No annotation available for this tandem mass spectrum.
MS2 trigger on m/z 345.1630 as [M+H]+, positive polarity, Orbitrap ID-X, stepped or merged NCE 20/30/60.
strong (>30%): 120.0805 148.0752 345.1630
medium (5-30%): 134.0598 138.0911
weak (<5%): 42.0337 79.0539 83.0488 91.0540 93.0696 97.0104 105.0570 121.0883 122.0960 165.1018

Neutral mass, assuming [M+H]+: 345.1630 - 1.0073 = 344.1557 Da.
Considering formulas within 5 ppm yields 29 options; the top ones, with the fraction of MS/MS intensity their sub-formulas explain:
C11H20N8O5 +0.2 ppm, 99%
C19H24N2O2S -0.4 ppm, 100%
C16H25FN2O3S -3.7 ppm, 100%
C12H21FN8OS +4.1 ppm, 100%
Candidate C19H24N2O2S preferred (-0.4 ppm, RDBE 9); candidates such as C16H25FN2O3S achieve the same coverage only with more heteroatom kinds.
Explaining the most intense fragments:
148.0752 C9H10NO+, loss of C10H15NOS
134.0598 C8H8NO+, loss of C11H17NOS
120.0805 C8H10N+, loss of C11H15NO2S
79.0539 C6H7+, loss of C13H18N2O2S
42.0337 C2H4N+, loss of C17H21NO2S
Fragments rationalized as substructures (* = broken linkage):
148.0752 *C(=O)c1cccc(N(C)C)c1
120.0805 *c1cccc(N(C)C)c1
79.0539 *c1cccc(*)c1
The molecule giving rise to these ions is C(=O)(NCC1(c2ccsc2)CCOCC1)c1cccc(N(C)C)c1 (C19H24N2O2S).
